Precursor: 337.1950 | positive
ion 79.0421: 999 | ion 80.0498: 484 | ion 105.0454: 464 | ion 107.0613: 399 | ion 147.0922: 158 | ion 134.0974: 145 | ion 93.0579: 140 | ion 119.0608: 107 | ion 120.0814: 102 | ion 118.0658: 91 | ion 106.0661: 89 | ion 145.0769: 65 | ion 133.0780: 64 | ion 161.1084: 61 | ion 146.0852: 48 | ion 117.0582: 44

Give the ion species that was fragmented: [M+H]+
Neutral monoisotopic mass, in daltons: 336.1871
Assigned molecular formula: C18H28N2O2S
Assign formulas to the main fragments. 147.0922 C9H11N2+, 107.0613 C6H7N2+, 105.0454 C6H5N2+, 80.0498 C5H6N+, 79.0421 C5H5N+
Can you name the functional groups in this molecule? sulfonamide; pyridine
Annotated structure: CC1(CS(=O)(=O)N2CC(C)(C)C2c2ccncc2)CCCCC1
Instrument: Bruker timsTOF Pro 2
Collision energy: 60 eV
CCS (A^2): 189.5
